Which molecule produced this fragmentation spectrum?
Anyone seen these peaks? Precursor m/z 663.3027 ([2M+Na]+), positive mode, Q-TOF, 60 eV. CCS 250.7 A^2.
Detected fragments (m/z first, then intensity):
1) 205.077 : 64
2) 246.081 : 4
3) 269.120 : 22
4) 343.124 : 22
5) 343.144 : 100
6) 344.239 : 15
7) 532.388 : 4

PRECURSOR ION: C34H48N4NaO4S2+
FRAGMENTS: 205.077 C9H14N2NaS+
FORMULA: C17H24N2O2S
SMILES: Cc1nc2c(s1)CCCC2CNC(=O)C1CC12CCOCC2
